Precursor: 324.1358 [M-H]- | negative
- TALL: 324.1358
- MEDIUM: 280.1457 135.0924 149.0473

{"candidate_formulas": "C18H19N3O3 (+1.3 ppm), C10H23N5O5S (+3.3 ppm), C16H24NO4P (-3.7 ppm), C12H20N7O2P (+4.5 ppm); 18 CHNOPSFCl formulas within 5 ppm", "formula": "C18H19N3O3", "smiles": "Cc1ccc(C(=O)O)cc1NCc1ccc2c(c1)n(C)c(=O)n2C", "instrument": "Orbitrap ID-X", "collision_energy": "NCE 20"}
